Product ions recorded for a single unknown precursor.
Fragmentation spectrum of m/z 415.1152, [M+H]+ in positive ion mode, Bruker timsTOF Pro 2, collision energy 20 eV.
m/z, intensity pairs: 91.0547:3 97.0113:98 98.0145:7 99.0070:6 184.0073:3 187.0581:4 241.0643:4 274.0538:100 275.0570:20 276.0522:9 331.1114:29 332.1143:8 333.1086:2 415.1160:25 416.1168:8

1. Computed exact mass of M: 414.1072
2. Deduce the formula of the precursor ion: C21H23N2O3S2+
3. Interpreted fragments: 331.1114 C17H19N2O3S+; 274.0538 C14H12NO3S+; 97.0113 C5H5S+
4. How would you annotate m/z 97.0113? C5H5S+
5. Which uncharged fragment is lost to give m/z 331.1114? C4H4S
6. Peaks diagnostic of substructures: 91.0547 = benzyl/tropylium
7. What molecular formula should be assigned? C21H22N2O3S2
8. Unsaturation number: 12
9. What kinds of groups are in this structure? amide, sulfonamide, benzene ring, thiophene
10. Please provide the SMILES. CCN(Cc1cccs1)C(=O)c1cccc(S(=O)(=O)NCc2ccccc2)c1
